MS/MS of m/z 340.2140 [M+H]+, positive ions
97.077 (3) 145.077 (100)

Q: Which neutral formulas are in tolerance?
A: C19H25N5O (+2.4 ppm), C18H29NO5 (+6.3 ppm), C16H35ClNO2P (-7.9 ppm), C13H30ClN5O3 (+8.9 ppm); 21 CHNOPSFCl formulas within 10 ppm
Q: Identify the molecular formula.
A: C19H25N5O
Q: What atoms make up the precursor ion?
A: C19H26N5O+
Q: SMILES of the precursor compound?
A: COC1CC(c2nc(C)c(C)[nH]2)N(Cc2ccc3c(c2)ncn3C)C1
Q: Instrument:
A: Bruker timsTOF Pro 2
Q: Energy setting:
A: 40 eV
Q: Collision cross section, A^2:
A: 256.8
